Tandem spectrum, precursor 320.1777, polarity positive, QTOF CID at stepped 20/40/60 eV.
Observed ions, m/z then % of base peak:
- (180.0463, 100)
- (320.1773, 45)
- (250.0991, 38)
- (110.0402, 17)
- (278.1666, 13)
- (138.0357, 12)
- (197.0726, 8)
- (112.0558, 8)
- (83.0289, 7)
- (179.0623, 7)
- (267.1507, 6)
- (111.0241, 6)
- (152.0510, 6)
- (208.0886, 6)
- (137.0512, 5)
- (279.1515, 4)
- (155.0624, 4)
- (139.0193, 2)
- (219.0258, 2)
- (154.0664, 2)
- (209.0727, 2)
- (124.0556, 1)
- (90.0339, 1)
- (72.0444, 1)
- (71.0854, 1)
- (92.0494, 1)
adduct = [M+H]+
formula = C17H22FN3O2
smiles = CC(=O)Nc1ccc(F)c(C(=O)N(CCC#N)CC(C)(C)C)c1
name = N-(2-cyanoethyl)-N-(2,2-dimethylpropyl)-5-acetamido-2-fluorobenzamide
